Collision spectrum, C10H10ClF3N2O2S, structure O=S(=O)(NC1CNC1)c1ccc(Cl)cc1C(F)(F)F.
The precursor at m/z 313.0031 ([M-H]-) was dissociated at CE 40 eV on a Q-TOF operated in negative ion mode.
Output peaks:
[193.004, 100%]|[178.988, 61%] C7H3ClF3-|[213.974, 44%] C8H5ClNO2S-|[172.997, 22%]|[152.991, 18%]|[220.014, 9%]|[150.011, 6%]|[159.995, 5%]|[77.977, 4%]|[68.995, 2%] CF3-
CCS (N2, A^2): 167.9
